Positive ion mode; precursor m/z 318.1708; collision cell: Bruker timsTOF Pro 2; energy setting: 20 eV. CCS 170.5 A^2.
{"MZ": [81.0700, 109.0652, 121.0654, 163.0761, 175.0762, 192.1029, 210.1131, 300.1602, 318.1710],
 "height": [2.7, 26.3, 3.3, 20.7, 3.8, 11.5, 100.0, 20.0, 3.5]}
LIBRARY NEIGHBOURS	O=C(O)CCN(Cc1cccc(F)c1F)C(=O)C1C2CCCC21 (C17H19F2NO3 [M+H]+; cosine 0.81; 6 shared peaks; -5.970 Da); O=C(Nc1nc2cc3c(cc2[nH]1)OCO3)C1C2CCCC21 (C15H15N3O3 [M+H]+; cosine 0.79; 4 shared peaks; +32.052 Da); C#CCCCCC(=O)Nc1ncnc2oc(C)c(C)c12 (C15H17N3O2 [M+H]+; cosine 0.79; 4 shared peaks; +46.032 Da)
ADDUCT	[M+H]+
CANDIDATE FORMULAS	C18H23NO4 (+2.6 ppm), C8H24FN7O3S (-3.2 ppm), C16H28FNS2 (-3.8 ppm), C12H25F2NO6 (-4.6 ppm), C18H24ClN3 (-7.4 ppm); 25 CHNOPSFCl formulas within 10 ppm
FORMULA	C18H23NO4
FRAGMENTS	210.1131 C11H16NO3+, 163.0761 C10H11O2+, 109.0652 C7H9O+
RDBE	8
SMILES	COc1ccccc1CC(CNC(=O)C1C2CCCC21)C(=O)O
NAME	3-({bicyclo[3.1.0]hexan-6-yl}formamido)-2-[(2-methoxyphenyl)methyl]propanoic acid
